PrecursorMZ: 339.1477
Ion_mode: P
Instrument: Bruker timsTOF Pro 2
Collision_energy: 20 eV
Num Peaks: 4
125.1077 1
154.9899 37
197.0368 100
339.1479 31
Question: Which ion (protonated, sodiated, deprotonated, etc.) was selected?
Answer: [M+H]+
Question: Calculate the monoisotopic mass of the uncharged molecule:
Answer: 338.1397
Question: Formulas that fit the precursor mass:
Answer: C13H24F2N4S2 (-1.8 ppm), C17H23ClN2O3 (+2.1 ppm), C15H25ClF2N2S (+2.7 ppm), C12H20F6N2O2 (-7.3 ppm), C10H19F5N4O3 (+8.0 ppm); 55 CHNOPSFCl formulas within 10 ppm
Question: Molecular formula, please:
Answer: C17H23ClN2O3
Question: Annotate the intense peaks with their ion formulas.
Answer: 197.0368 C10H10ClO2+, 154.9899 C7H4ClO2+
Question: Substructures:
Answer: amide, benzene ring, pyrrolidine, aryl chloride
Question: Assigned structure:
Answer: CNC(=O)C1(C)CCN(C(=O)c2ccc(OC(C)C)cc2Cl)C1
Question: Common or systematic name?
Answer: 1-[2-chloro-4-(propan-2-yloxy)benzoyl]-N,3-dimethylpyrrolidine-3-carboxamide
